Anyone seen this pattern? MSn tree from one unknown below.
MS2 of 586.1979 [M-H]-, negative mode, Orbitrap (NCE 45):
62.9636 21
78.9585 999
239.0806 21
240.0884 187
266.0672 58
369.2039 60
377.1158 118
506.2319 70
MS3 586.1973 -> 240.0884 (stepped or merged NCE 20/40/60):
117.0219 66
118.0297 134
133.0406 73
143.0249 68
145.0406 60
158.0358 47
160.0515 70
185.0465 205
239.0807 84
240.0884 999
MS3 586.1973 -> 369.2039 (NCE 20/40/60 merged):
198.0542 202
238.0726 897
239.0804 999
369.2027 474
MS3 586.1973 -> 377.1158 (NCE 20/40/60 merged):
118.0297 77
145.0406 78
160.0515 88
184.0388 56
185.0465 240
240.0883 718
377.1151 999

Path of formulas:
C26H30FN7O6P- -(C7H5FNO4P)-> C19H25N6O2-
formula: C26H31FN7O6P
smiles: c1c(F)cccc1NC(=O)Cc1cc(Nc2ncnc3cc(OCCCN(CC)CCOP(=O)(O)O)ccc23)n[nH]1
name: Barasertib
